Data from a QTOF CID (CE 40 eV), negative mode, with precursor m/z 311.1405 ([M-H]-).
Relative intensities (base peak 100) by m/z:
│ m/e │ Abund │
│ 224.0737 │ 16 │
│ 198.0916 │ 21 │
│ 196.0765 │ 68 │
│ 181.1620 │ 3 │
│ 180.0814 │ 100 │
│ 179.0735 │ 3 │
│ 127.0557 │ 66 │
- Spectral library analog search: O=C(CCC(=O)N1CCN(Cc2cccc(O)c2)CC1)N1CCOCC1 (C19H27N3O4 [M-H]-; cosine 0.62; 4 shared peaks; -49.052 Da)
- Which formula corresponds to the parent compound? C18H20N2O3
- Formula, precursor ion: C18H19N2O3-
- Which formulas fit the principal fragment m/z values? 224.0737 C14H10NO2-; 198.0916 C13H12NO-; 196.0765 C13H10NO-; 180.0814 C13H10N-; 127.0557 C10H7-
- Neutral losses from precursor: C4H9NO (morpholine) to 224.0737
- Which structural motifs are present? amide, benzene ring, morpholine
- Structure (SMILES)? CC(NC(=O)c1cccc2ccccc12)C(=O)N1CCOCC1
